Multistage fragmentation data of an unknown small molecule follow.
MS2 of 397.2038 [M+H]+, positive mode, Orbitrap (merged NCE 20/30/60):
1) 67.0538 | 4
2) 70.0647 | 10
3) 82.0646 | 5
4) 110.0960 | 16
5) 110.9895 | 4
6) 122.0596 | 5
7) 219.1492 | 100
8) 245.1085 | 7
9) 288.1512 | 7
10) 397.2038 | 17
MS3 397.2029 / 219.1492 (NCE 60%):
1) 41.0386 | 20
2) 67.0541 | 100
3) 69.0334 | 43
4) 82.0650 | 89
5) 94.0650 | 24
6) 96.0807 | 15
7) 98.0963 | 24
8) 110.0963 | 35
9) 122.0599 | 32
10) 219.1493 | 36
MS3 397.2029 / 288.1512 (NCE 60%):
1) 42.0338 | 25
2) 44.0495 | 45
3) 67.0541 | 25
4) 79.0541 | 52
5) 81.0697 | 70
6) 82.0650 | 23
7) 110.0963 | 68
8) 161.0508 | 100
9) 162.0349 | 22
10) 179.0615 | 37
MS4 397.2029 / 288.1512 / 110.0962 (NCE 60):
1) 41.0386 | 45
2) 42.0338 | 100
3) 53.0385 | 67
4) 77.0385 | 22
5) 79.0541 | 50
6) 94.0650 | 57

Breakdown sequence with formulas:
C22H26FN4O2+, minus C9H7FN2O gives C13H19N2O+
C22H26FN4O2+, minus C6H7NO gives C16H19FN3O+, minus C9H7FN2O gives C7H12N+
Q: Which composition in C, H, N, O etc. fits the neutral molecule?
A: C22H25FN4O2
Q: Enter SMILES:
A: Cc1nc2cc(F)ccc2c(=O)n1CC1CCN(Cc2cc(C3CC3)on2)CC1
